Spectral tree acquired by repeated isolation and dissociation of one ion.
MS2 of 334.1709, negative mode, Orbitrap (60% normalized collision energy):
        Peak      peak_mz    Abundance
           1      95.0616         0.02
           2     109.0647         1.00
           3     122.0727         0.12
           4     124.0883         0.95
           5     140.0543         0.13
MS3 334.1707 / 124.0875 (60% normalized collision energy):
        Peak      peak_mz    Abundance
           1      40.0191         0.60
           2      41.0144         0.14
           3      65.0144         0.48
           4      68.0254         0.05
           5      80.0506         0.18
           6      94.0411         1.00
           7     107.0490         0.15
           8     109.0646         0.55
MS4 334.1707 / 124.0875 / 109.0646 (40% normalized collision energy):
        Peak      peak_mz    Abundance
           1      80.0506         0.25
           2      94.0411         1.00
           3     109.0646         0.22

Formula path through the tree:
C16H24N5OS-, minus C10H14N2OS gives C6H10N3-, minus CH3 gives C5H7N3-
{"adduct": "[M-H]-", "formula": "C16H25N5OS", "smiles": "c1c(CC)nn(C)c1NC(=O)NC(C)c1nc(C(C)(C)C)cs1"}
